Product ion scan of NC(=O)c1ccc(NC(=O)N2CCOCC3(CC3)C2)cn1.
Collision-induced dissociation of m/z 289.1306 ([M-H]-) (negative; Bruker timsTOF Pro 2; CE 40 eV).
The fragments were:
# mass/charge,norm. int.
92.0511,25
93.0450,18
96.0810,21
108.0804,8
119.0250,20
126.0923,10
136.0512,100
162.0315,32
